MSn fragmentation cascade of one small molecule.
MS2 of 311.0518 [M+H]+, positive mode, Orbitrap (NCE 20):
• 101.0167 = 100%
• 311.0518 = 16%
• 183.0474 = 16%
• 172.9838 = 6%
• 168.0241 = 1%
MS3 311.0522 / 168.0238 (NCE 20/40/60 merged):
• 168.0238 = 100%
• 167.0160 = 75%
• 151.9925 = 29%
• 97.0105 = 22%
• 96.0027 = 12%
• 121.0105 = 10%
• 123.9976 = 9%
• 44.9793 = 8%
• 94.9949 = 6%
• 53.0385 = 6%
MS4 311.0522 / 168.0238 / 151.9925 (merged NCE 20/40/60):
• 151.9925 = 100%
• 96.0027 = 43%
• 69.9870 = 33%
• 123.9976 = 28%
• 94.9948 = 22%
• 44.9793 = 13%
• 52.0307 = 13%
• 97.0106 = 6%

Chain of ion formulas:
C13H15N2O3S2+, minus C5H7N2OS gives C8H8O2S+, minus CH4 gives C7H4O2S+
Which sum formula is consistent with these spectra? C13H14N2O3S2
Structure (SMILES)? COc1cccc(SCC(=O)Nc2nccs2)c1OC
Library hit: 2-[(2,3-dimethoxyphenyl)sulfanyl]-N-(1,3-thiazol-2-yl)acetamide
